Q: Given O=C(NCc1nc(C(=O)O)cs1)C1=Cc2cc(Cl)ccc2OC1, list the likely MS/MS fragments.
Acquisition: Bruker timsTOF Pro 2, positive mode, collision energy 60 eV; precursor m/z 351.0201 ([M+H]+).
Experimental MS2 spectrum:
mz,intensity,formula
101.039,23,C8H5+
102.047,33,C8H6+
114.047,21,C9H6+
137.016,5,C8H6Cl+
138.995,4,C5H3N2OS+
149.016,51,C9H6Cl+
165.011,100,C9H6ClO+
193.006,5,C8H5N2O2S+
